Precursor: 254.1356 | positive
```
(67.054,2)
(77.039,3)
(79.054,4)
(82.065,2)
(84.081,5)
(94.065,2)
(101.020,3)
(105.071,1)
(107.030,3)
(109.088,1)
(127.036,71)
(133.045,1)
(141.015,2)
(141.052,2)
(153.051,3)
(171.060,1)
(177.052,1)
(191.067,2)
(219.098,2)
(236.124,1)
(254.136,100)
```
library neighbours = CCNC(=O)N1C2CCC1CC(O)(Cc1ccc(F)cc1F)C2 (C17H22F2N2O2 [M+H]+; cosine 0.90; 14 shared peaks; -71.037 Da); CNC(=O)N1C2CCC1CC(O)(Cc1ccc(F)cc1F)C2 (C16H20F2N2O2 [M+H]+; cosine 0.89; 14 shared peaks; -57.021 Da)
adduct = [M+H]+
neutral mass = 253.1278
candidate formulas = C14H17F2NO (+2.0 ppm), C11H18F3NO2 (-2.5 ppm), C8H20ClN5O2 (-8.8 ppm); 13 CHNOPSFCl formulas within 10 ppm
formula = C14H17F2NO
name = 3-[(2,4-difluorophenyl)methyl]-8-azabicyclo[3.2.1]octan-3-ol
smiles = OC1(Cc2ccc(F)cc2F)CC2CCC(C1)N2
instrument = Bruker timsTOF Pro 2
collision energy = 20/40/60 eV combined
ccs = 157.9
